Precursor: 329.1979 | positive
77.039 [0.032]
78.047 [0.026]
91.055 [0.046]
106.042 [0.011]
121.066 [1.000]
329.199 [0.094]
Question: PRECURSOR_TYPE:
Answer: [M+H]+
Question: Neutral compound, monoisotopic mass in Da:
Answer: 328.1899
Question: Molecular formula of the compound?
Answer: C18H24N4O2
Question: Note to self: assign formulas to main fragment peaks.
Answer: 121.066 C8H9O+; 91.055 C7H7+; 77.039 C6H5+
Question: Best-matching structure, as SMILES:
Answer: COc1ccc(CN2CCCN(c3nnc(C4CC4)o3)CC2)cc1
Question: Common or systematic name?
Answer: 1-(5-cyclopropyl-1,3,4-oxadiazol-2-yl)-4-[(4-methoxyphenyl)methyl]-1,4-diazepane
Question: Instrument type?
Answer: Bruker timsTOF Pro 2
Question: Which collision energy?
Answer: 20/40/60 eV combined
Question: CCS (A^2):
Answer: 179.9
